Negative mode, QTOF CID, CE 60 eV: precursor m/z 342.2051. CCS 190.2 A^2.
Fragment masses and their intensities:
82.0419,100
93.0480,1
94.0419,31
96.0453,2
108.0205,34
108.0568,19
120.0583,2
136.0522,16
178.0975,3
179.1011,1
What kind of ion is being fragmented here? [M-H]-. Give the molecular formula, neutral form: C17H25N7O. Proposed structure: CC(C(=O)Nc1ccnn1C(C)C)N1CCN(c2cnccn2)CC1.
